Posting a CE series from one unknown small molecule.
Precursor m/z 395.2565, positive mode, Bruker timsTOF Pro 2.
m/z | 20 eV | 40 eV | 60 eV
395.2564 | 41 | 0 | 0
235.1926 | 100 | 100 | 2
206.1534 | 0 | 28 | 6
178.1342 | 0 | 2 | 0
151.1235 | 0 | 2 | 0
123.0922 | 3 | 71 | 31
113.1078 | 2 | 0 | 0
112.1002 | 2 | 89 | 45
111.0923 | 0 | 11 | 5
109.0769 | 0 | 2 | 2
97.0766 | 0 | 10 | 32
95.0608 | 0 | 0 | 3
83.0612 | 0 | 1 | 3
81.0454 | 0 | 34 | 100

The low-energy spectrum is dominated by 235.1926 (C13H23N4+), the high-energy spectrum by 81.0454 (C4H5N2+).
adduct: [M+H]+
formula: C22H30N6O
smiles: Cc1ccc(-c2noc(C(C)N3CCN(Cc4ccn(C(C)C)n4)CC3)n2)cc1
